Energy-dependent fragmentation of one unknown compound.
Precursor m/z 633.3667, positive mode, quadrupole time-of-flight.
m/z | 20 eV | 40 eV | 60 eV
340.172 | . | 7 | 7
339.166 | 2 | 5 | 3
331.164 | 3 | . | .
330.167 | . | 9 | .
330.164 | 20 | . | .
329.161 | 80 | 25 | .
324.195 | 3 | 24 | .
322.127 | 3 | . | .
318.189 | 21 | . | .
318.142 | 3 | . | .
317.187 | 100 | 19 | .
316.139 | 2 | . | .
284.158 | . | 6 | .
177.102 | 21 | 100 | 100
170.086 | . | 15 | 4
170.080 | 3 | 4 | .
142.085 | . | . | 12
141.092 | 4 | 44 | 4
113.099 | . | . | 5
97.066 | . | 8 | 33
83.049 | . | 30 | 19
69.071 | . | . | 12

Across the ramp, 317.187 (C18H25N2O3+) is the base peak at the low end and 177.102 (C10H13N2O+) at the high end.
In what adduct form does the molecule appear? [2M+H]+. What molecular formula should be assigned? C18H24N2O3. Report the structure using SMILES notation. CC(C(=O)Nc1cccc(NC(=O)C2CC2)c1)C1CCOCC1.
